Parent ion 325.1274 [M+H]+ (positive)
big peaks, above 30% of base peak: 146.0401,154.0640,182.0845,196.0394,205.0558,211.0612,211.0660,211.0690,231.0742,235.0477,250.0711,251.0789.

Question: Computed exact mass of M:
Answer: 324.1198
Question: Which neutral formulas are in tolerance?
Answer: C15H15F3N4O (+1.0 ppm), C9H17FN6O6 (+2.4 ppm), C12H22ClFN4OS (+4.4 ppm), C10H16N10OS (-8.6 ppm), C11H22Cl2N6O (-9.5 ppm); 56 CHNOPSFCl formulas within 10 ppm
Question: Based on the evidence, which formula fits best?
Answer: C15H15F3N4O
Question: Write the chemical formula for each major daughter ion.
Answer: 251.0789 C13H10F3N2+; 235.0477 C12H6F3N2+; 205.0558 C11H7F2N2+
Question: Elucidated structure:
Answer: NC(=O)C1CN(c2cc(C(F)(F)F)nc3ccccc23)CCN1
Question: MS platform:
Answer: Bruker timsTOF Pro 2
Question: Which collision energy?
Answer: 60 eV
Question: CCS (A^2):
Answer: 172.9
